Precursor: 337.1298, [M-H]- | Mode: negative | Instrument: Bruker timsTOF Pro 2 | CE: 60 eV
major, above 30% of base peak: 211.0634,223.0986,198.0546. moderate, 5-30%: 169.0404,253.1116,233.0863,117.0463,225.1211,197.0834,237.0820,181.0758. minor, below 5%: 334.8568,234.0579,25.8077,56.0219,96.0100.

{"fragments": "253.1116 C14H13N4O-, 223.0986 C13H11N4-, 211.0634 C11H7N4O-", "formula": "C16H17F3N4O", "groups": "amide; benzene ring; trifluoromethyl", "smiles": "C1CCc2nnc(-c3cccc(NC(=O)CC(F)(F)F)c3)n2CC1", "name": "3,3,3-trifluoro-N-(3-{5H,6H,7H,8H,9H-[1,2,4]triazolo[4,3-a]azepin-3-yl}phenyl)propanamide"}
